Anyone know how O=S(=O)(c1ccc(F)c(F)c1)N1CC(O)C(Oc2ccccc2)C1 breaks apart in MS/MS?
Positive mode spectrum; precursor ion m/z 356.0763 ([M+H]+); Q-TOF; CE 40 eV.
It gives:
Large, > 30 %: 176.9821 113.0202
Medium, 5–30 %: 160.9880 160.0765 145.0654 141.0265 131.0493 127.0543 117.0706 115.0552 68.0499
Small, ≤ 5 %: 132.0824 118.0421 105.0700 95.0494 91.0547
